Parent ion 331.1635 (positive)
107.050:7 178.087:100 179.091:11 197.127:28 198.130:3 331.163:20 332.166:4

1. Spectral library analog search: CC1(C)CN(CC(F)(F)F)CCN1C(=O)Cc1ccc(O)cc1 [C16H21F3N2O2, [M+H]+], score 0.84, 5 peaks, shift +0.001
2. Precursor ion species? [M+H]+
3. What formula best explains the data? C16H21F3N2O2
4. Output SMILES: N1(CC(F)(F)F)CCN(C(=O)Cc2cccc(O)c2)C(C)(C)C1
5. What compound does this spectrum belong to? 1-[2,2-dimethyl-4-(2,2,2-trifluoroethyl)piperazin-1-yl]-2-(3-hydroxyphenyl)ethan-1-one
6. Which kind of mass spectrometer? Bruker timsTOF Pro 2
7. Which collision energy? 20 eV
8. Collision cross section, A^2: 176.0
